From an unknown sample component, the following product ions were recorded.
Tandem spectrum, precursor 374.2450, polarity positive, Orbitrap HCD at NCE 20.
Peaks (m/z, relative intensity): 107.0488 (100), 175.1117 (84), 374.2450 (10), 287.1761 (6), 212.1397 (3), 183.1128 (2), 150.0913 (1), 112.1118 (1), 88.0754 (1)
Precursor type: [M+H]+
Monoisotopic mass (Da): 373.2365
Determine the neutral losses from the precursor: C4H9NO (morpholine) to 287.1761
What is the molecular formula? C21H31N3O3
RDB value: 8
Resolved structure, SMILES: O=C(NCc1ccc(OC2CCCC2)cc1)N1CCC(N2CCOCC2)C1
